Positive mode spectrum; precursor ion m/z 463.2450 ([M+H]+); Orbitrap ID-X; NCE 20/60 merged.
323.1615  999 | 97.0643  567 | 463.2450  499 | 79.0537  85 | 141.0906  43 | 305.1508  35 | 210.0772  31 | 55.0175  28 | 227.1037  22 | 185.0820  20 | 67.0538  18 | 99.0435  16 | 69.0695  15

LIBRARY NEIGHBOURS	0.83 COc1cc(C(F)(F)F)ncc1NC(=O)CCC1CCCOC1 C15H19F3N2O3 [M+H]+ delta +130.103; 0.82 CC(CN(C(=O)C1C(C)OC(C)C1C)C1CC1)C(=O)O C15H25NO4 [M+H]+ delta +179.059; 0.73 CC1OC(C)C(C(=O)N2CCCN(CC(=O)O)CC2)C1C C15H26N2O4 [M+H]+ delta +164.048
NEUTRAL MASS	462.2379
FORMULA	C25H30N6O3
FRAGMENTS	323.1615 C17H19N6O+; 97.0643 C6H9O+; 79.0537 C6H7+
SMILES	Nc1ccc(-c2nc(N3CC4CCC(C3)O4)c3cnn(C4CCC5(CC4)OCCO5)c3n2)cc1
